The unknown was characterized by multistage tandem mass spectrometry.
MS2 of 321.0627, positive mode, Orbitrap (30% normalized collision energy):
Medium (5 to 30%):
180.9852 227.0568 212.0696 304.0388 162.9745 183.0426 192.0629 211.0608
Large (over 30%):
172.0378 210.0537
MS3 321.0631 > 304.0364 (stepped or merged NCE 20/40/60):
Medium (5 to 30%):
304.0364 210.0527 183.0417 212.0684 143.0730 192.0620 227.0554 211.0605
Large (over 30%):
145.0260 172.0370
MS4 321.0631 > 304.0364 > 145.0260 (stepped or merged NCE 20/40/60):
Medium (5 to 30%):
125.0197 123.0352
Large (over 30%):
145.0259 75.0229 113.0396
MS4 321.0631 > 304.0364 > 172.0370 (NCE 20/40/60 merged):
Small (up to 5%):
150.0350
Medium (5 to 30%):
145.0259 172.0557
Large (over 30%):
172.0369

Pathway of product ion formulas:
C11H12F3N4O2S+ -(H3N)-> C11H9F3N3O2S+ -(C4H5N3O2S)-> C7H4F3+
How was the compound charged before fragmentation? [M+H]+
Candidate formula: C11H11F3N4O2S
Candidate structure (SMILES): C(CS(N)(=O)=O)c1cn(-c2ccccc2C(F)(F)F)nn1
